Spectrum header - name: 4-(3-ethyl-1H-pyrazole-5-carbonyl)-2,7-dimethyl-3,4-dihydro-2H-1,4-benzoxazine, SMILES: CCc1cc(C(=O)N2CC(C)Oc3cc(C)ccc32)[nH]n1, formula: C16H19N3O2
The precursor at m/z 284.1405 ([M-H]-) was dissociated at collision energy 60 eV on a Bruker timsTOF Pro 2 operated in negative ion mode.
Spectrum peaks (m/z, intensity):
107.0482:3[C7H7O-] 120.0464:15[C7H6NO-] 121.0527:100[C7H7NO-] 132.0454:13[C8H6NO-] 148.0389:2[C8H6NO2-]
